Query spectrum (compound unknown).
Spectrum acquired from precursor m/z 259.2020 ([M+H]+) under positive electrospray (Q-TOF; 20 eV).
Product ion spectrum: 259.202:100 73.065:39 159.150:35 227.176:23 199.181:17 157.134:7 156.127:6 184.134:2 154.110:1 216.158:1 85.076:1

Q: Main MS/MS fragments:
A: 227.176 C12H23N2O2+, 199.181 C11H23N2O+, 159.150 C8H19N2O+, 157.134 C8H17N2O+, 156.127 C8H16N2O+, 73.065 C4H9O+
Q: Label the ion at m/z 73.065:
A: C4H9O+
Q: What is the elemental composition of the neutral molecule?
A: C13H26N2O3
Q: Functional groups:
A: amide; alcohol; methoxy; tertiary amine; piperazine
Q: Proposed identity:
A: 1-[4-(1-hydroxybutan-2-yl)piperazin-1-yl]-2-methoxy-2-methylpropan-1-one
Q: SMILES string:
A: CCC(CO)N1CCN(C(=O)C(C)(C)OC)CC1
